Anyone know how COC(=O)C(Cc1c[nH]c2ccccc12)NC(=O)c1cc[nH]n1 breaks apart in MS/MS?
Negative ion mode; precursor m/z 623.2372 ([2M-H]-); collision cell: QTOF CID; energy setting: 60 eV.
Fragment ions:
{"peaks": [[65.9978, 3], [106.0424, 5], [116.0528, 4], [122.0362, 14], [122.0397, 6], [134.0347, 4], [150.0305, 100], [182.0586, 18], [194.0574, 4]]}
